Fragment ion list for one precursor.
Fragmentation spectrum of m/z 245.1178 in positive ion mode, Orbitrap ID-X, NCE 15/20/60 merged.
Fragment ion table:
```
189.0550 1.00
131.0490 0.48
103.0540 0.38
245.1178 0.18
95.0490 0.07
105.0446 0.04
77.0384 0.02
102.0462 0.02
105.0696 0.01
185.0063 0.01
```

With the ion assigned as [M+H]+, the free molecule has mass 245.1178 - 1.0073 = 244.1105.
Candidates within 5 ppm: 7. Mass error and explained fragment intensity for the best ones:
C8H16N6OS -0.4 ppm, 76%
C6H18FN4O3P +1.9 ppm, 92%
C15H16O3 +2.4 ppm, 97%
Top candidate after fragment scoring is C15H16O3 at +2.4 ppm with RDBE 8.
My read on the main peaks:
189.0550 C11H9O3+, loss of butene (C4H8)
131.0490 C9H7O+, loss of C6H10O2
103.0540 C8H7+, loss of C7H10O3
Structural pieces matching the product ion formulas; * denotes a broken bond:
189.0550 *Cc1c(OC)ccc2ccc(=O)oc12
Answer: Osthole; C15H16O3; COc1ccc2ccc(=O)oc2c1CC=C(C)C
Predicted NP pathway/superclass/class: Shikimates and Phenylpropanoids; Coumarins; Simple coumarins
Family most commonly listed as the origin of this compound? Apiaceae
